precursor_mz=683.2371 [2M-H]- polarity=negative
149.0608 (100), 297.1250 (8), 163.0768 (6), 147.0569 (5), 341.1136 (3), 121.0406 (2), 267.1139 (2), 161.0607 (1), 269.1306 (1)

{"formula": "C18H18N2O5", "fragments": "297.1250 C17H17N2O3-, 163.0768 C10H11O2-, 149.0608 C9H9O2-, 147.0569 C8H7N2O-", "groups": "carboxylic acid, amide, benzene ring, pyridine", "smiles": "O1COc2ccc(C(C)(C)CNC(=O)c3cccc(C(=O)O)n3)cc21", "instrument": "Bruker timsTOF Pro 2", "collision_energy": "60 eV", "ccs": "248.7"}
